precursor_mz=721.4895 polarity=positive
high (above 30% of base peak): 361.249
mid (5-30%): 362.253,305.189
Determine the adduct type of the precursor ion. [2M+H]+. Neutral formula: C21H32N2O3. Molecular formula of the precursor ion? C42H65N4O6+. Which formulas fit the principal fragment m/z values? 361.249 C21H33N2O3+. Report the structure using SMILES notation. CC(C)(C)N1CCC(NC(=O)c2ccccc2OCC2CCCO2)CC1. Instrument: Bruker timsTOF Pro 2. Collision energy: 40 eV. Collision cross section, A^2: 273.4.
